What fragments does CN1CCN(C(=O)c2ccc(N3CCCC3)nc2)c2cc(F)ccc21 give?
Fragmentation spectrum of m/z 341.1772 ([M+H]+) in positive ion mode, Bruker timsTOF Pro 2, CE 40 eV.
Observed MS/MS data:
148.100 ; intensité 64 [C9H12N2+]
165.082 ; intensité 16 [C9H10FN2+]
166.085 ; intensité 15
175.087 ; intensité 88 [C10H11N2O+]
177.103 ; intensité 68 [C10H13N2O+]
179.086 ; intensité 81
181.101 ; intensité 18
341.177 ; intensité 100 [C19H22FN4O+]
Ion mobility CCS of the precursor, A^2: 184.2
